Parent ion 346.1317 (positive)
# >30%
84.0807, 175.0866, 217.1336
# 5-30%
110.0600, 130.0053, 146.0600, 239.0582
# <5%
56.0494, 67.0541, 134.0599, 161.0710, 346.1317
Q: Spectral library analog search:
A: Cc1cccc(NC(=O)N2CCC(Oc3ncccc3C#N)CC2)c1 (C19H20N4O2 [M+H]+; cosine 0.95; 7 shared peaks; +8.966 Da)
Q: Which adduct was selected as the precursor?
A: [M+H]+
Q: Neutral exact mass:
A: 345.1244
Q: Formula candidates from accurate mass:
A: C18H20ClN3O2 (+0.1 ppm), C11H19F4N5OS (-0.6 ppm), C16H19N5O2S (-4.4 ppm), C16H25ClNO3P (-4.7 ppm); 28 CHNOPSFCl formulas within 5 ppm
Q: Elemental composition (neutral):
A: C18H20ClN3O2
Q: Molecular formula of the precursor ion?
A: C18H21ClN3O2+
Q: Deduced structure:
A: Cc1cccc(NC(=O)N2CCC(Oc3ccc(Cl)cn3)CC2)c1
Q: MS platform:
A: Orbitrap ID-X
Q: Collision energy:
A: NCE 20%
